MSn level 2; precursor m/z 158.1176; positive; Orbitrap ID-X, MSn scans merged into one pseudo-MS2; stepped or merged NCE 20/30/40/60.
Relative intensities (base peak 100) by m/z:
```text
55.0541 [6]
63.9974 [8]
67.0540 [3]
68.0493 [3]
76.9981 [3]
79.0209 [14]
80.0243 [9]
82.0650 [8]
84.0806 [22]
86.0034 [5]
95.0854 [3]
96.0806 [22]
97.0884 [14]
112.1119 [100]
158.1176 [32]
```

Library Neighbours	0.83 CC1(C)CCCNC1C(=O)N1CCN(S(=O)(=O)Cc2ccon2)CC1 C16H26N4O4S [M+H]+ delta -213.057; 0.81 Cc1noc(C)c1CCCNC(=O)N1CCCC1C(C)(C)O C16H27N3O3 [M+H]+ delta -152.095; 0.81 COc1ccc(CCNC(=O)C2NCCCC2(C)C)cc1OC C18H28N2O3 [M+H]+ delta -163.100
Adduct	[M+H]+
Formula	C8H15NO2
Smiles	CC1(C)CCCNC1C(=O)O
